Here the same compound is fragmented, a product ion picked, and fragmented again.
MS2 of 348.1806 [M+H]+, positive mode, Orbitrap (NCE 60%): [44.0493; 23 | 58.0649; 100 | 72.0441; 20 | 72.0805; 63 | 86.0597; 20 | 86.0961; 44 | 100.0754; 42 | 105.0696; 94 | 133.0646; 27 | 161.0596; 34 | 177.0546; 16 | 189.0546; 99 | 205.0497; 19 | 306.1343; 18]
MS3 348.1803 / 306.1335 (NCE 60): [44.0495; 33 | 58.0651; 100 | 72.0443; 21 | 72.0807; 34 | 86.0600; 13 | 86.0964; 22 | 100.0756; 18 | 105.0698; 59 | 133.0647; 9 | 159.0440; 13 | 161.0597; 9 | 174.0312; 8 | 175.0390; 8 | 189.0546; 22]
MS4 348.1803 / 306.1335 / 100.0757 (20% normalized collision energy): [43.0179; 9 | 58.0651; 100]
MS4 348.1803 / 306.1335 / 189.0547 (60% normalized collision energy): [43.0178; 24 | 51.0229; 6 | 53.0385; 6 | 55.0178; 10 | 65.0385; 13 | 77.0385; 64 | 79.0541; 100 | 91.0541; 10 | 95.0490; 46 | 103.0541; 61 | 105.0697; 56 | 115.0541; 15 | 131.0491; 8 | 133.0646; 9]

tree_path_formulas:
C19H26NO5+, minus C3H6 gives C16H20NO5+, minus C11H10O4 gives C5H10NO+
C19H26NO5+, minus C3H6 gives C16H20NO5+, minus C5H11NO2 gives C11H9O3+
formula: C19H25NO5
smiles: C(C)(C)OC(=O)c1c(C)oc2ccc(OCC(=O)N(CC)CC)cc12
